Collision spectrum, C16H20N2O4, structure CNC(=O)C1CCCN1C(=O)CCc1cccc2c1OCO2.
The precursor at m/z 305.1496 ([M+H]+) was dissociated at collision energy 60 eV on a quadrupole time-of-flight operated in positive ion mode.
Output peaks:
mz,intensity,formula
135.044,100,C8H7O2+
70.065,41,C4H8N+
91.055,29,C7H7+
77.039,23,C6H5+
105.034,10,C7H5O+
79.055,9,C6H7+
149.060,8,C9H9O2+
119.050,6,C8H7O+
